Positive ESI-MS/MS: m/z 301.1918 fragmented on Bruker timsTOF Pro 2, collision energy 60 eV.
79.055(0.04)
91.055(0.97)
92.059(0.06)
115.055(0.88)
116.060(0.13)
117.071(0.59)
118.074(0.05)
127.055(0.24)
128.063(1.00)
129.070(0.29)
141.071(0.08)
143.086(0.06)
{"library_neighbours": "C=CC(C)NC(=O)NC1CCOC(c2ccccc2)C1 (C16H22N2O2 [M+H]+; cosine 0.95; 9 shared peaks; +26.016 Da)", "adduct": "[M+H]+", "candidate_formulas": "C13H27F3N2S (-0.6 ppm), C15H25FN2O3 (-1.3 ppm), C18H24N2O2 (+2.5 ppm), C8H22F2N8O2 (+3.8 ppm), C15H28N2O2S (-8.7 ppm); 17 CHNOPSFCl formulas within 10 ppm", "formula": "C18H24N2O2", "diagnostic_ions": "91.055 = benzyl/tropylium", "smiles": "CNC(=O)CC(=O)N1CCCCCC1C=Cc1ccccc1"}
